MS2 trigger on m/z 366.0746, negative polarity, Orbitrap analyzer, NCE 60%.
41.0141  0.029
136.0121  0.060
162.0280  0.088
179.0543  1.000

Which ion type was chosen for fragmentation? [M+Cl]-
Formulas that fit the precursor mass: C13H13F4N5O (-1.3 ppm), C10H23ClFN5S2 (-4.7 ppm), C10H22FN3O4S2 (+4.9 ppm); 31 CHNOPSFCl formulas within 5 ppm
Which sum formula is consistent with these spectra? C13H13F4N5O
Which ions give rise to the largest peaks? 179.0543 C5H6F3N4-; 162.0280 C5H3F3N3-
What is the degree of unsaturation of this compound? 8
Give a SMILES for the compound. C(C)(NC(=O)Nc1cccc(C)c1F)c1nc(C(F)(F)F)n[nH]1
